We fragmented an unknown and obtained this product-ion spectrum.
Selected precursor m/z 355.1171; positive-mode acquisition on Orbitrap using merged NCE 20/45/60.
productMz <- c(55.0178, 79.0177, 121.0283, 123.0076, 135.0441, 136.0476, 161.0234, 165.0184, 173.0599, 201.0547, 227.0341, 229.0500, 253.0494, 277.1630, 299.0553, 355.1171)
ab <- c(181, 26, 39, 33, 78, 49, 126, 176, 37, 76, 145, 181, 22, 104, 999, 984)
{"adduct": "[M+H]+", "formula": "C20H18O6", "np_class": "Shikimates and Phenylpropanoids; Isoflavonoids; Isoflavones", "smiles": "CC(C)=CCc1c(O)cc(O)c2c(=O)c(-c3ccc(O)cc3O)coc12", "name": "2,3-Dehydrokievitone", "reported_from": "Phaseolus vulgaris, Lupinus luteus and 3 more"}
